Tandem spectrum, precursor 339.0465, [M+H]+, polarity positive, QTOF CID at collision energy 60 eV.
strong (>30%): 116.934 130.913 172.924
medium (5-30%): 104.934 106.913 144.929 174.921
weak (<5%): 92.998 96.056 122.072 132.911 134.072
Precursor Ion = C13H16BrN4O2+
Fragments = 172.924 C5H2BrO2+; 144.929 C4H2BrO+; 116.934 C3H2Br+
Formula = C13H15BrN4O2
Smiles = Brc1occc1C(=O)N1CCCCC1c1n[nH]c(C)n1
